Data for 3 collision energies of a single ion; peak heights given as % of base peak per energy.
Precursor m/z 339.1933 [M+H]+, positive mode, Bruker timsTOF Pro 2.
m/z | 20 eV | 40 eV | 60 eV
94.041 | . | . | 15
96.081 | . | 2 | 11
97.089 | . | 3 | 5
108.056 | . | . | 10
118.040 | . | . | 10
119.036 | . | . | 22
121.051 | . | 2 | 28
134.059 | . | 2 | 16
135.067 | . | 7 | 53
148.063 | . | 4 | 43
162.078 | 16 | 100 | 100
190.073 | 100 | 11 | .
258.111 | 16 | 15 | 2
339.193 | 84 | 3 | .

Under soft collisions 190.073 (C8H8N5O+) leads; under hard collisions 162.078 (C7H8N5+) leads.
1. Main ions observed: 190.073 C8H8N5O+, 162.078 C7H8N5+, 148.063 C6H6N5+, 121.051 C5H5N4+, 119.036 C5H3N4+, 96.081 C6H10N+
2. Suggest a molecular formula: C18H22N6O
3. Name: 2-[methyl(7H-purin-6-yl)amino]-N-(2-phenylbutyl)acetamide
4. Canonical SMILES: N(C)(CC(=O)NCC(CC)c1ccccc1)c1ncnc2nc[nH]c12
